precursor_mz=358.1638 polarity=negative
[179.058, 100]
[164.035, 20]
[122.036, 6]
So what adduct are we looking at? [M-H]-. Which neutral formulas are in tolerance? C13H30FN3O3S2 (-0.5 ppm), C15H29Cl2F2N3 (+1.2 ppm), C16H21N7O3 (+1.4 ppm), C14H26N5O4P (-3.2 ppm), C15H31ClFNO3S (+3.8 ppm); 57 CHNOPSFCl formulas within 10 ppm. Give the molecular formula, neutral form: C16H21N7O3. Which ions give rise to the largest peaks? 179.058 C7H7N4O2-. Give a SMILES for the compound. Cc1nn(C)c(NC(=O)CCn2cnc3c2c(=O)n(C)c(=O)n3C)c1C. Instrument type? Bruker timsTOF Pro 2. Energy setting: 40 eV. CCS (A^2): 190.8.
